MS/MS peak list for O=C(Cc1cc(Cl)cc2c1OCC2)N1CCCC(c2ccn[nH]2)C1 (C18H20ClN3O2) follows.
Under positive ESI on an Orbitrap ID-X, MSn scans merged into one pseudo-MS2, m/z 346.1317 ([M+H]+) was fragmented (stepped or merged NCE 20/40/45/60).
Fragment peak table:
++ (5-30%):
70.065 83.060 123.092 139.031 81.045
+++ (>30%):
152.118 346.132 167.026
